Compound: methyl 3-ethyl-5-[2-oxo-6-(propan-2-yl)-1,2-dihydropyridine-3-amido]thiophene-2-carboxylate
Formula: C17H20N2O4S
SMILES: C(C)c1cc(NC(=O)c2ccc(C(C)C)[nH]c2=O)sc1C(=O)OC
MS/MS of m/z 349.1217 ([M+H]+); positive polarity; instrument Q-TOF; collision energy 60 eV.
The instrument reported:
major (above 30% of base peak): 164.0712 [C9H10NO2+]	121.0534 [C7H7NO+]	149.0475 [C8H7NO2+]	93.0579 [C6H7N+]	136.0763 [C8H10NO+] | moderate (5-30%): 91.0550	108.0814 [C7H10N+]	93.0707	77.0395	81.0706	148.0399 [C8H6NO2+]	255.0596 [C14H11N2OS+]	94.0294 [C5H4NO+]	79.0550	96.0813 [C6H10N+]	92.0517
